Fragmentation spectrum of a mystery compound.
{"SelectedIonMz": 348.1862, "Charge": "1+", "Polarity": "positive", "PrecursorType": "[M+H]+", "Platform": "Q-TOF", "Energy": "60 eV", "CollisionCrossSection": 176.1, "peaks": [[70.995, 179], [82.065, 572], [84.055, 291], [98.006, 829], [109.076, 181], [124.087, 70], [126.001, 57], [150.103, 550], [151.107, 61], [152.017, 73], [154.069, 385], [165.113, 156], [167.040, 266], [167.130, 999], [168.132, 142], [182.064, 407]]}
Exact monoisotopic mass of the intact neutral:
347.1780
Determine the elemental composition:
C17H25N5OS
Groups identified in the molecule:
amide, piperidine, thiazole
Assigned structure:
C1CC(c2nncn2C)CCN1C(=O)Cc1csc(C(C)(C)C)n1
